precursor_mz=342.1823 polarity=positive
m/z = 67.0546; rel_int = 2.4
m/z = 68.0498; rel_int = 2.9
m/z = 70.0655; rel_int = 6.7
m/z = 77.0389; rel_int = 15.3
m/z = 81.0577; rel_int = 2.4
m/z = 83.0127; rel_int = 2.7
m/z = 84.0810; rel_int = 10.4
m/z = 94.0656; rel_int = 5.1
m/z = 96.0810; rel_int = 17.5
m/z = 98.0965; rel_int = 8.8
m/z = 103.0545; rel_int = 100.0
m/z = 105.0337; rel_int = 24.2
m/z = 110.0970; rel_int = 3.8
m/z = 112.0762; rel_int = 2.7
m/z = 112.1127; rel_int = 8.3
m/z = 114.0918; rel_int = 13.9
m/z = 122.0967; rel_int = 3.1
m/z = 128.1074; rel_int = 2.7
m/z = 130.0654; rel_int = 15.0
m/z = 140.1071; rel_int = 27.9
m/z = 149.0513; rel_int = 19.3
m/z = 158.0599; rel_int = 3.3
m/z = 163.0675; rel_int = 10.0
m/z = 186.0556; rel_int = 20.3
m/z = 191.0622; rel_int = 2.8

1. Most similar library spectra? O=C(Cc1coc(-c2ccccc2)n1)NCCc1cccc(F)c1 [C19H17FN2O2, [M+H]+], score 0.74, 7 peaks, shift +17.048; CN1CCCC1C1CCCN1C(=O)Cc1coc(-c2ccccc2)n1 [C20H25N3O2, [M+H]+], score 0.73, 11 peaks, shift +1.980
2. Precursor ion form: [M+H]+
3. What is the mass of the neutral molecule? 341.1739
4. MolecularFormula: C19H23N3O3
5. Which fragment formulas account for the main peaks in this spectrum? 186.0556 C11H8NO2+, 140.1071 C8H14NO+, 130.0654 C9H8N+, 96.0810 C6H10N+, 77.0389 C6H5+
6. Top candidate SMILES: O=C(Cc1coc(-c2ccccc2)n1)NCC1CN2CCCC2CO1
7. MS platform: Bruker timsTOF Pro 2
8. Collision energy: 60 eV
9. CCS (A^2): 180.9
